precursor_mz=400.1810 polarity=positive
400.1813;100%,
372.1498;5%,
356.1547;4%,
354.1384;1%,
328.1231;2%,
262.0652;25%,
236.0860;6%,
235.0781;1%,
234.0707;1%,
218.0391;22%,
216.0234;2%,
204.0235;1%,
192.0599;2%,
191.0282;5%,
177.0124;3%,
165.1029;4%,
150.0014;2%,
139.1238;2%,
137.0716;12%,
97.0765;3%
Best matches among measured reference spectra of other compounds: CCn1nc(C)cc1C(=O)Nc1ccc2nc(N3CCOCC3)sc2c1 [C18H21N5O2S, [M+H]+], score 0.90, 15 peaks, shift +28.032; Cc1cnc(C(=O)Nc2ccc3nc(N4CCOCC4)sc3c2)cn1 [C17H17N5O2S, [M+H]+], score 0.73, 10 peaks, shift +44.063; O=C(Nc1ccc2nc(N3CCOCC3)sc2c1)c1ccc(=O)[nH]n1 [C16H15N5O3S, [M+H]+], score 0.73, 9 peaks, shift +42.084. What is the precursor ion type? [M+H]+. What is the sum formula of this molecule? C20H25N5O2S. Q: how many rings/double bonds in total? 11. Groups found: amide, benzene ring, morpholine, pyrazole, thiazole. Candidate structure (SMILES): CCn1nc(C(C)C)cc1C(=O)Nc1ccc2nc(N3CCOCC3)sc2c1. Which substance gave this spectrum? 1-ethyl-N-[2-(morpholin-4-yl)-1,3-benzothiazol-6-yl]-3-(propan-2-yl)-1H-pyrazole-5-carboxamide. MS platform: Bruker timsTOF Pro 2. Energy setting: stepped 20/40/60 eV. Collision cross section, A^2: 213.1.
